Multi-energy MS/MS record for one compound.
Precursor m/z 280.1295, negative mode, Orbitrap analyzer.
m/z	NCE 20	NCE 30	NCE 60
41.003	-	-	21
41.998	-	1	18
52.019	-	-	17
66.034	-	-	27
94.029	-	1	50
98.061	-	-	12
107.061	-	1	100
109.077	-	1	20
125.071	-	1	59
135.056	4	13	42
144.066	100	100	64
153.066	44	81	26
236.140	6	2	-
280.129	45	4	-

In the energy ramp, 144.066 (C6H10NO3-) starts as the base peak and 107.061 (C6H7N2-) ends as it.
{"adduct": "[M-H]-", "fragments": "144.066 C6H10NO3-, 135.056 C7H7N2O-, 125.071 C6H9N2O-, 109.077 C6H9N2-, 107.061 C6H7N2-, 98.061 C5H8NO-, 94.029 C5H4NO-, 66.034 C4H4N-", "formula": "C13H19N3O4", "smiles": "Cc1n[nH]c(C)c1CC(=O)N1CCOC(CC(=O)O)C1"}
